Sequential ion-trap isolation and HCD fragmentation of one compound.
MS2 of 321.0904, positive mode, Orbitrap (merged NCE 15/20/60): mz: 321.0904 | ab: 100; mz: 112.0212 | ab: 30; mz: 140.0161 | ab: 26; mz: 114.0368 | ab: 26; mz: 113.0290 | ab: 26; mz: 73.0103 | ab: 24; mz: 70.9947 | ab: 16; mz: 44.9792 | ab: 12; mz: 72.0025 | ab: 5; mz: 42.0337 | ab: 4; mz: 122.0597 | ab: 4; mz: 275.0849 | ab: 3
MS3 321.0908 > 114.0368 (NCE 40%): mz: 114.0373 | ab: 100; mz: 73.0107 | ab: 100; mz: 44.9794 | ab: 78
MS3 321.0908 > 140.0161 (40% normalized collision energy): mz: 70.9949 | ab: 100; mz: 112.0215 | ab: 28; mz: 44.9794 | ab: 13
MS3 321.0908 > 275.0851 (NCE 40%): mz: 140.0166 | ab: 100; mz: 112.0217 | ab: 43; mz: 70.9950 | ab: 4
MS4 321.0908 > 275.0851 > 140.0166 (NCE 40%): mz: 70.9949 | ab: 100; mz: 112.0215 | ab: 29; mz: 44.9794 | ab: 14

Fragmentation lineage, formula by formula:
C15H17N2O4S+ -(C10H9NO4)-> C5H8NS+
C15H17N2O4S+ -(C9H11NO3)-> C6H6NOS+
C15H17N2O4S+ -(CH2O2)-> C14H15N2O2S+ -(C8H9NO)-> C6H6NOS+
- Adduct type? [M+H]+
- What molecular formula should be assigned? C15H16N2O4S
- SMILES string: Cc1nc(C)c(C(=O)Nc2ccc(OCC(=O)O)cc2C)s1
